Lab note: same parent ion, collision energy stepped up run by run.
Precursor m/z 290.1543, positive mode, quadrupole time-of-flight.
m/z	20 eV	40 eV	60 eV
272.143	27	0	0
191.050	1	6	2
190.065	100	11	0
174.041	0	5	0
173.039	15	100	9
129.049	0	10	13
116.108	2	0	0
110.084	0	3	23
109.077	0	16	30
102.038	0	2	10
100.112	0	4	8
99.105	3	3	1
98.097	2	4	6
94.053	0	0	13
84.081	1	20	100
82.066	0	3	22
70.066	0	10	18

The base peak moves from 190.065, C6H12N3O2S+, at the lowest energy to 84.081, C5H10N+, at the highest.
adduct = [M+H]+
fragments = 272.143 C12H22N3O2S+; 190.065 C6H12N3O2S+; 173.039 C6H9N2O2S+; 129.049 C5H9N2S+; 110.084 C6H10N2+; 109.077 C6H9N2+; 94.053 C5H6N2+; 84.081 C5H10N+
formula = C12H23N3O3S
smiles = CCC(O)(CC)CNS(=O)(=O)c1c[nH]c(C(C)C)n1
